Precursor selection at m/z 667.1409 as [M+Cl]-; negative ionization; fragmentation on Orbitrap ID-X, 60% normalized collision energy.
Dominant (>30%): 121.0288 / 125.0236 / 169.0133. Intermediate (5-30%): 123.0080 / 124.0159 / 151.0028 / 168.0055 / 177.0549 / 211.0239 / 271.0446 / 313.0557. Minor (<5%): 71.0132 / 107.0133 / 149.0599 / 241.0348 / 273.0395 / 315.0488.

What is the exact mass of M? 632.1741
Give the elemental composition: C30H32O15
Any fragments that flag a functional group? 169.0133 = gallate
Chemical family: Lipids and lipid-like molecules / Prenol lipids
Structure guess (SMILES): CC12CC3(O)OC(O1)C1(COC(=O)c4ccccc4)C3CC21OC1OC(COC(=O)c2cc(O)c(O)c(O)c2)C(O)C(O)C1O
Which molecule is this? galloylpaeoniflorin
What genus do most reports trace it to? Paeonia
